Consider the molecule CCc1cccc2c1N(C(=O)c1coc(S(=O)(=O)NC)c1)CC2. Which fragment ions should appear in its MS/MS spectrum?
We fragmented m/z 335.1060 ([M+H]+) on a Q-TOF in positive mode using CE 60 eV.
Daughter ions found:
strong (>30%): 83.013 91.055 95.013 96.045 115.054 116.061 118.065 119.073 132.081 141.071 144.058 156.081 188.002
medium (5-30%): 68.050 117.060 128.050 131.085 146.096 154.066 155.073
